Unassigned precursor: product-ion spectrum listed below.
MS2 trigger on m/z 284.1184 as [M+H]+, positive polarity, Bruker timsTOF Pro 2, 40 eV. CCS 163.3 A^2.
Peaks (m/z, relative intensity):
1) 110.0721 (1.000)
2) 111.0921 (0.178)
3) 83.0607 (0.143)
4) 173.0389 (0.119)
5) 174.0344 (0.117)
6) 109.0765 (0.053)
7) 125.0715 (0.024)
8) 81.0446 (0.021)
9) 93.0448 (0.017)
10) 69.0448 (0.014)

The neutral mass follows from [M+H]+ as 284.1184 - 1.0073 = 283.1111 Da.
22 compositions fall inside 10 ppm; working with C11H17N5O2S (+2.9 ppm; RDBE 6).
Given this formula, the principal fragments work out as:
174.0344 C5H8N3O2S+, loss of C6H10N2
173.0389 C6H9N2O2S+, loss of C5H9N3
111.0921 C6H11N2+, loss of C5H7N3O2S
110.0721 C5H8N3+, loss of C6H10N2O2S
83.0607 C4H7N2+, loss of C7H11N3O2S
The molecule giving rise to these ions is Cc1cc(NS(=O)(=O)c2c(C)nn(C)c2C)n(C)n1 (C11H17N5O2S).
